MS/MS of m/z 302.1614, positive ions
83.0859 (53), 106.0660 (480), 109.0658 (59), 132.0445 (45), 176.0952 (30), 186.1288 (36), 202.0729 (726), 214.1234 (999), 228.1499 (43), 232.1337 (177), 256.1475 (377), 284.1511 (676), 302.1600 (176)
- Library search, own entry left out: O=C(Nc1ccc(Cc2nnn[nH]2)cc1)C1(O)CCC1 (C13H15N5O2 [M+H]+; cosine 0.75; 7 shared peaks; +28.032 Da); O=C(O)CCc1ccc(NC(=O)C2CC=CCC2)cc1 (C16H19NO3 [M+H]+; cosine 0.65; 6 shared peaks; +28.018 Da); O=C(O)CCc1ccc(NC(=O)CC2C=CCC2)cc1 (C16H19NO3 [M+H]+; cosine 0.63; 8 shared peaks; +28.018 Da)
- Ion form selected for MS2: [M+H]+
- Formula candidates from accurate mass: C15H19N5O2 (+0.8 ppm), C12H23ClF3N3 (+2.9 ppm), C14H24ClN3O2 (-5.3 ppm), C9H24ClN5O4 (+8.1 ppm); 23 CHNOPSFCl formulas within 10 ppm
- Identify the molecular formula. C15H19N5O2
- Determine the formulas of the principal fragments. 284.1511 C15H18N5O+; 214.1234 C14H16NO+; 202.0729 C9H8N5O+
- Top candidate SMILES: O=C(Nc1ccc(Cc2nnn[nH]2)cc1)C1(O)CCCCC1
- Instrument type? Bruker timsTOF Pro 2
- CE: 20 eV
- Collision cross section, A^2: 179.0
